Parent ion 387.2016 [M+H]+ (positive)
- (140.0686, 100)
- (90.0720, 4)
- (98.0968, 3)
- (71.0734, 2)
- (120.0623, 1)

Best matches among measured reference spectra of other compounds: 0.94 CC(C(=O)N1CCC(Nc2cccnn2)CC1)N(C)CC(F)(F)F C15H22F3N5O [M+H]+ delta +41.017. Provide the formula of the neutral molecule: C18H25F3N4O2. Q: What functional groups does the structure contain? amide, tertiary amine, pyridine, piperidine, trifluoromethyl. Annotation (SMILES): CC(C(=O)N1CCC(CNC(=O)c2ccccn2)CC1)N(C)CC(F)(F)F. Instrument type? Bruker timsTOF Pro 2. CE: 60 eV. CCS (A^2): 183.7.
